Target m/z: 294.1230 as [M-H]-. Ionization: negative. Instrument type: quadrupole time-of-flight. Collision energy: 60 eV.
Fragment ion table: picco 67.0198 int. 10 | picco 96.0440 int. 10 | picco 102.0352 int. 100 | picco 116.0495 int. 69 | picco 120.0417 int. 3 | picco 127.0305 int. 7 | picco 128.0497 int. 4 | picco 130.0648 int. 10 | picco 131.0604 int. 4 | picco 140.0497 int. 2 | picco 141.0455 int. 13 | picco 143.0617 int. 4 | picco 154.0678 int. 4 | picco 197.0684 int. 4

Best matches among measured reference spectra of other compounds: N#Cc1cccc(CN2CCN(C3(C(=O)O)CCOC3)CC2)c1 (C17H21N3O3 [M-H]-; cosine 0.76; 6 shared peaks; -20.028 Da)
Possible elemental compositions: C10H22N3O5P (+1.9 ppm), C12H18ClN7 (-3.2 ppm), C9H21N5O4S (-3.9 ppm), C17H17N3O2 (-6.1 ppm), C12H20F3N3S (-9.2 ppm); 23 CHNOPSFCl formulas within 10 ppm
Suggest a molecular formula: C17H17N3O2
What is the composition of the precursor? C17H16N3O2-
Assign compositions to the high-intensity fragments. 141.0455 C9H5N2-, 116.0495 C8H6N-, 102.0352 C7H4N-
Can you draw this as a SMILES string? C(#CC)CNC(=O)C1CCC(=O)N1Cc1cccc(C#N)c1
